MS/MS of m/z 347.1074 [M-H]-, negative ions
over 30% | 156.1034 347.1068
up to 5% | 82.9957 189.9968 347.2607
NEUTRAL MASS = 348.1144
FORMULA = C17H20N2O4S
FRAGMENTS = 156.1034 C8H14NO2-
GROUPS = carboxylic acid; amide; piperidine; thiophene
SMILES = O=C(O)CCC1CCCN(C(=O)Cc2coc(-c3cccs3)n2)C1
INSTRUMENT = Bruker timsTOF Pro 2
COLLISION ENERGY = 20/40/60 eV combined
CCS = 194.6
